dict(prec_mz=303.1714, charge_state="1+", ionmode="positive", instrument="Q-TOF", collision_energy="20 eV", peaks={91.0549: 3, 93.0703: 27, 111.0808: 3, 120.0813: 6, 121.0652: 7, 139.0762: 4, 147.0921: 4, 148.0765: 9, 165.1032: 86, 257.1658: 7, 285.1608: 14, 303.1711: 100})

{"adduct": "[M+H]+", "formula": "C17H22N2O3", "smiles": "CC(C)c1cccc(C(=O)NC2CC3CC(C(=O)O)CC32)n1"}
